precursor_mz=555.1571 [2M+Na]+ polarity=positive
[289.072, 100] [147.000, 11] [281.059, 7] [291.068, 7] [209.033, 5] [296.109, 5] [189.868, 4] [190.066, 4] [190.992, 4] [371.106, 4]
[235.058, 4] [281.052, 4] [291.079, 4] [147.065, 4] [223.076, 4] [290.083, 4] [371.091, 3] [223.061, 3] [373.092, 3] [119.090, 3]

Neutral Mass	266.0837
Formula	C11H14N4O2S
Smiles	CC(C)(C)COC(=O)c1sccc1-n1cnnn1
Instrument	Bruker timsTOF Pro 2
Collision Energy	20/40/60 eV combined
Ccs	237.4
